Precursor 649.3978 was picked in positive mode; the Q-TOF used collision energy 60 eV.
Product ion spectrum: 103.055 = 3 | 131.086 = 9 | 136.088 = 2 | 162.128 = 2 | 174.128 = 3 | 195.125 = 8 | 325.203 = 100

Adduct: [2M+H]+
Formula: C19H24N4O
Groups: amide, benzene ring
Smiles: Cc1nnc2n1CC(C(=O)N(C)CC1(c3ccccc3)CC1)CC2
